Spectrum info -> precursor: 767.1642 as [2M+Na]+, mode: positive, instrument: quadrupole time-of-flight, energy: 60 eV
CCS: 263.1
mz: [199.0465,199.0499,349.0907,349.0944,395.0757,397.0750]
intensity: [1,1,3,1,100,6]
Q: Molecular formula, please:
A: C15H15F3N4O2S
